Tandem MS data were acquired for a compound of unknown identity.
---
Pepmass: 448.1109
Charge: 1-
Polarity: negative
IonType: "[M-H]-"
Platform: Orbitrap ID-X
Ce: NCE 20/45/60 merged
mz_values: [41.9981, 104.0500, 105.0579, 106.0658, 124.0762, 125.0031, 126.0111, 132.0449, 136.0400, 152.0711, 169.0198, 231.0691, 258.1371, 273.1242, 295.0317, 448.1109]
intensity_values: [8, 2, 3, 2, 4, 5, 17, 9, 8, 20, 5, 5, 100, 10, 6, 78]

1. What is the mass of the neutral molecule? 449.1176
2. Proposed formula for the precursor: C21H23ClN3O4S-
3. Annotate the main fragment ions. 152.0711 C8H10NO2-, 136.0400 C7H6NO2-, 132.0449 C8H6NO-, 126.0111 C6H5ClN-, 41.9981 CNO-
4. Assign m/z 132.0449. C8H6NO-
5. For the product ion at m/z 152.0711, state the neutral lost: C13H13ClN2O2S
6. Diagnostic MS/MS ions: 41.9981 = cyanate
7. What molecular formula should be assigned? C21H24ClN3O4S
8. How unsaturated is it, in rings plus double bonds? 11
9. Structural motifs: amide, lactam, aniline nitrogen, sulfonamide, benzene ring, aryl chloride
10. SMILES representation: CCC1CC(C(=O)Nc2ccc(C)c(S(=O)(=O)Nc3ccc(Cl)cc3)c2)CC(=O)N1
